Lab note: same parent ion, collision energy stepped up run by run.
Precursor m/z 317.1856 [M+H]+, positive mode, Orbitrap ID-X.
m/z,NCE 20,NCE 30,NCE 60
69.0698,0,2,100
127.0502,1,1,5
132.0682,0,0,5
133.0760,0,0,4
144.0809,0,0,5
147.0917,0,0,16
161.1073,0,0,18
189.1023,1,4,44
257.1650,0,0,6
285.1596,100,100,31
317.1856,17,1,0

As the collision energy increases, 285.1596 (C17H21N2O2+) gives way to 69.0698 (C5H9+) as the dominant ion.
{"formula": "C18H24N2O3", "name": "N-[1-(2-METHOXYETHYL)-2-OXO-1,2,3,4-TETRAHYDROQUINOLIN-6-YL]CYCLOPENTANECARBOXAMIDE", "smiles": "O(C)CCN1C(=O)CCc2cc(NC(=O)C3CCCC3)ccc21"}
